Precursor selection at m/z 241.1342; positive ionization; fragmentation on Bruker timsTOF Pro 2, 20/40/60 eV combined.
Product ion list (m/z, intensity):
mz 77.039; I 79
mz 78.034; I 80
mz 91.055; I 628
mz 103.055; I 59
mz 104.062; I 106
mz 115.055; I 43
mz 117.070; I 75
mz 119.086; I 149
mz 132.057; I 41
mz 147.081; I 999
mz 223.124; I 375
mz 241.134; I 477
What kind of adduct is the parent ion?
[M+H]+
Which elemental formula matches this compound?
C15H16N2O
Proposed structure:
CC(C)c1ccc(C(=O)Nc2ccccn2)cc1
